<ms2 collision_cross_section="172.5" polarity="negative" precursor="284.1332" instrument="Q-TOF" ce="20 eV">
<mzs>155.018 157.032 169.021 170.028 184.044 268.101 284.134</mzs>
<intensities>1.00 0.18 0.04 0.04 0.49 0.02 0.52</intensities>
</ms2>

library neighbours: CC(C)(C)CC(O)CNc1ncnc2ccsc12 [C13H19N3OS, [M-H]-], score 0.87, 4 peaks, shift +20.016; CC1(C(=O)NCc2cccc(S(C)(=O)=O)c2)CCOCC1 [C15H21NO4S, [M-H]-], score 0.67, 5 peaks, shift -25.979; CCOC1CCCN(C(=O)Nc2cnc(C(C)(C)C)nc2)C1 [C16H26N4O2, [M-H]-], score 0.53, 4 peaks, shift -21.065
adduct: [M-H]-
formula: C14H23NO3S
precursor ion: C14H22NO3S-
fragments: 184.044 C8H10NO2S-; 157.032 C7H9O2S-; 155.018 C7H7O2S-
groups: sulfone; alcohol; aniline nitrogen; benzene ring
smiles: CCC(C)C(C)(O)CNc1ccc(S(C)(=O)=O)cc1
